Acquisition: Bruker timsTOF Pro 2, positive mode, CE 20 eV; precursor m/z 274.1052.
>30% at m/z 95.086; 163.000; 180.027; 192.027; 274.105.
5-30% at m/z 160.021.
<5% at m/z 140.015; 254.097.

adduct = [M+H-H2O]+
formula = C13H16F3NO3
smiles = O=C(NCC1CCCCC1O)c1ccoc1C(F)(F)F
